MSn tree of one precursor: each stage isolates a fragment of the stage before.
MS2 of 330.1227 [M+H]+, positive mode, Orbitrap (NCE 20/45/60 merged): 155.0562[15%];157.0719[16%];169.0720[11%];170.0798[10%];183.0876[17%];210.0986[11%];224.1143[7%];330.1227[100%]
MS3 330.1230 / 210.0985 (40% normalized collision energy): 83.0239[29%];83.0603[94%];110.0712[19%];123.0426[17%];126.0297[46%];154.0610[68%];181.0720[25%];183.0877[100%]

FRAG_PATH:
C12H20N5O4S+, minus C4H8O2S gives C8H12N5O2+
1. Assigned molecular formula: C12H19N5O4S
2. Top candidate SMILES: COc1nc(OC)nc(N2CCN(S(=O)(=O)C3CC3)CC2)n1
